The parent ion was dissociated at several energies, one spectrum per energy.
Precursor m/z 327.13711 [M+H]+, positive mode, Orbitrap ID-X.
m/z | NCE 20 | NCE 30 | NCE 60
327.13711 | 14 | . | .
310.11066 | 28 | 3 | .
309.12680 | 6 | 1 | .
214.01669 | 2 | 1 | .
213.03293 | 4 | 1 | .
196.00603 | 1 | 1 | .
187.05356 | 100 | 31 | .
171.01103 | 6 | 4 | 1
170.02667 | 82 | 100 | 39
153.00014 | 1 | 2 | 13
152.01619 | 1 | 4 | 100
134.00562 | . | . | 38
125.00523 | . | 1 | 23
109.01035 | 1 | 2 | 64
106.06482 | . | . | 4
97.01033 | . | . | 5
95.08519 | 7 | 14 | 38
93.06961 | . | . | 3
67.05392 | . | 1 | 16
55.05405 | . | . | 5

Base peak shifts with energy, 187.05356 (C7H11N2O2S+) first, then 152.01619 (C7H6NOS+) at the top of the ramp.
1. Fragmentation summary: 310.11066 C15H20NO4S+, 187.05356 C7H11N2O2S+, 170.02667 C7H8NO2S+, 153.00014 C7H5O2S+, 152.01619 C7H6NOS+, 125.00523 C6H5OS+, 109.01035 C6H5S+, 95.08519 C7H11+
2. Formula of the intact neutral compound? C15H22N2O4S
3. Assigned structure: OC(C(=O)NCc1ccccc1S(N)(=O)=O)C1CCCCC1
